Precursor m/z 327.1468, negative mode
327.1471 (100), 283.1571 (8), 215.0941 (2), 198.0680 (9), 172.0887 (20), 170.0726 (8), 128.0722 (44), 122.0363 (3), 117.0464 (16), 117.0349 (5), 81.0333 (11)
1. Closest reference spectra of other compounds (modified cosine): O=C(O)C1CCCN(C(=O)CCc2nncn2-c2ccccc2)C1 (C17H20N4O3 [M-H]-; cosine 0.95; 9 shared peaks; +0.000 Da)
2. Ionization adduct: [M-H]-
3. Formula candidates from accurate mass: C9H22ClFN8O2 (+0.8 ppm), C17H20N4O3 (+1.6 ppm), C16H24O7 (+5.7 ppm), C17H23ClF2N2 (+7.0 ppm); 44 CHNOPSFCl formulas within 10 ppm
4. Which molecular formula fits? C17H20N4O3
5. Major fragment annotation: 172.0887 C10H10N3-, 128.0722 C6H10NO2-, 81.0333 C5H5O-
6. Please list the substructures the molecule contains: carboxylic acid, amide, benzene ring, pyrrolidine
7. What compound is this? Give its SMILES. CC1(C(=O)O)CCN(C(=O)CCc2nncn2-c2ccccc2)C1
8. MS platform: Bruker timsTOF Pro 2
9. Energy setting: stepped 20/40/60 eV
10. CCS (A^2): 174.9
